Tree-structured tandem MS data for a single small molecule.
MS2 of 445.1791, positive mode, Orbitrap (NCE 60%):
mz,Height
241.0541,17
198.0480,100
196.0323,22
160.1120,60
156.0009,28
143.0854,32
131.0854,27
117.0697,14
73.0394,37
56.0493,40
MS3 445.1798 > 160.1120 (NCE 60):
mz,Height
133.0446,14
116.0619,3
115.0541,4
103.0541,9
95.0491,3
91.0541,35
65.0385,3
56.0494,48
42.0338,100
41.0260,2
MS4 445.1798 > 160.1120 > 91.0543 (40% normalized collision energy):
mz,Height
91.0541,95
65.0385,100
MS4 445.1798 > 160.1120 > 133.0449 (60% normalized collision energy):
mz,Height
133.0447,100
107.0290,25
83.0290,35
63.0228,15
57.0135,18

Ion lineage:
C23H27ClFN4O2+ -(C12H13ClFN3O2)-> C11H14N+ -(C4H7N)-> C7H7+
In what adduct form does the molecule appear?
[M+H]+
Predicted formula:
C23H26ClFN4O2
Output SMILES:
NC(=O)C1(c2ccccc2)CCN(C(=O)NC2CCN(c3ccc(Cl)c(F)c3)C2)CC1
